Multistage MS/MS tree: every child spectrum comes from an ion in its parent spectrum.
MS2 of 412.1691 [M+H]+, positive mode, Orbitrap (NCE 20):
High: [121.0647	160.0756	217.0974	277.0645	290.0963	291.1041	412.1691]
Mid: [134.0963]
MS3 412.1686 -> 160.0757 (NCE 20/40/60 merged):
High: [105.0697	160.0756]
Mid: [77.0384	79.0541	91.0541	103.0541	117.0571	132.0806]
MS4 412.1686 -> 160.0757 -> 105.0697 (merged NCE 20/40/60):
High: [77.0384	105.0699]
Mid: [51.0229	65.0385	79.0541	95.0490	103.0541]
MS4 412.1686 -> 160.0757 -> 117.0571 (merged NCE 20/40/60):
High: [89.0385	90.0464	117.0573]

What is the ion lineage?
C22H26N3O3S+ -(C12H16N2O2S)-> C10H10NO+ -(C2HNO)-> C8H9+
C22H26N3O3S+ -(C12H16N2O2S)-> C10H10NO+ -(C2H3O)-> C8H7N+
formula	C22H25N3O3S
smiles	Cc1cc(C)c(NC(=O)CSc2nnc(COc3c(C)cccc3C)o2)c(C)c1
